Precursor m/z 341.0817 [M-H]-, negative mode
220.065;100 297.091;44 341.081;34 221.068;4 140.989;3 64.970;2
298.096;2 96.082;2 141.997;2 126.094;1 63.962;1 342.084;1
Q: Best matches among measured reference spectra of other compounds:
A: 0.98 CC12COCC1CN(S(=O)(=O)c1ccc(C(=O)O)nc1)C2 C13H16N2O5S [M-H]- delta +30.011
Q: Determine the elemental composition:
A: C14H18N2O6S
Q: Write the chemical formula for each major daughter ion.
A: 297.091 C13H17N2O4S-, 220.065 C8H14NO4S-
Q: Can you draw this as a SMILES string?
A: O=C(O)c1ccc(S(=O)(=O)N2CCOC3(CCOCC3)C2)cn1
Q: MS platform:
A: Bruker timsTOF Pro 2
Q: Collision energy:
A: 20/40/60 eV combined
Q: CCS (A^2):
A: 187.4
